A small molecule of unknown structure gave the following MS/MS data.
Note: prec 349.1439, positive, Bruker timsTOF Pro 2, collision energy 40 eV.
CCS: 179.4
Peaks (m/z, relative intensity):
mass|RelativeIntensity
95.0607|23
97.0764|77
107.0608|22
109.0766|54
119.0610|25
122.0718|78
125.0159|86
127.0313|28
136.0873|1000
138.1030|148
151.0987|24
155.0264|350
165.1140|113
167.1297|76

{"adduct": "[M+H]+", "formula": "C17H21ClN4O2", "smiles": "COc1cccc(Cl)c1CC(=O)N(C)Cc1cnc(N(C)C)nc1", "name": "2-(2-chloro-6-methoxyphenyl)-N-{[2-(dimethylamino)pyrimidin-5-yl]methyl}-N-methylacetamide"}
